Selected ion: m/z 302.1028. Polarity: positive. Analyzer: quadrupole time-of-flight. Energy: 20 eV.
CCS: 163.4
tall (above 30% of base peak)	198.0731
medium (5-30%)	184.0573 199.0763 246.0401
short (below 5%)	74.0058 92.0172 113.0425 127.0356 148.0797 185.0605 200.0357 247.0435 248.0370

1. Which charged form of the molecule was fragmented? [M+H]+
2. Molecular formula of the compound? C14H17F2NO2S
3. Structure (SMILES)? CC1(C)CS(=O)CCN1C(=O)Cc1c(F)cccc1F
